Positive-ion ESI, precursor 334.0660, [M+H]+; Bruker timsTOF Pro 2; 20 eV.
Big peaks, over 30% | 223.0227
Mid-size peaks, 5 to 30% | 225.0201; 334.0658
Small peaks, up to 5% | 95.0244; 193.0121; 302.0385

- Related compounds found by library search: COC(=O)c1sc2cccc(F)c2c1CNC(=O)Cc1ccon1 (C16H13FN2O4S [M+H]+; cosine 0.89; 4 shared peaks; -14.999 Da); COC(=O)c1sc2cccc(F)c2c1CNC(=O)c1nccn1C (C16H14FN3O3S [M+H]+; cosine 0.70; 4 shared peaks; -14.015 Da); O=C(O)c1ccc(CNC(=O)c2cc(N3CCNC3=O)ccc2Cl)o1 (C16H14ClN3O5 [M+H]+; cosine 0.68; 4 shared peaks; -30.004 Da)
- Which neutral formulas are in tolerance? C15H12FN3O3S (+1.2 ppm), C8H20N3O5PS2 (+1.6 ppm), C10H7N9O5 (+5.1 ppm), C15H15N3O2S2 (-5.5 ppm); 86 CHNOPSFCl formulas within 10 ppm
- Molecular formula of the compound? C15H12FN3O3S
- Rings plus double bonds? 11
- Structural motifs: ester; amide; methoxy; benzene ring; thiophene; imidazole; aryl fluoride
- Please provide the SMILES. COC(=O)c1sc2cccc(F)c2c1CNC(=O)c1cnc[nH]1
